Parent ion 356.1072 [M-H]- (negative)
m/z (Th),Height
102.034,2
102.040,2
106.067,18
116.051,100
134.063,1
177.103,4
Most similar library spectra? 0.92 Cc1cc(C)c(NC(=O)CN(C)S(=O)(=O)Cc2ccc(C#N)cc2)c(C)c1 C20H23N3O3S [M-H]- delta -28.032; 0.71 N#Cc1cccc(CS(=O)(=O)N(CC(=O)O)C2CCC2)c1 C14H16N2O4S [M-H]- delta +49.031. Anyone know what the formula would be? C18H19N3O3S. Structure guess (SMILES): Cc1ccccc1NC(=O)CN(C)S(=O)(=O)Cc1ccc(C#N)cc1. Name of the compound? 2-[N-methyl(4-cyanophenyl)methanesulfonamido]-N-(2-methylphenyl)acetamide. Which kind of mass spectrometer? Bruker timsTOF Pro 2. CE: 60 eV. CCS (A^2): 194.6.
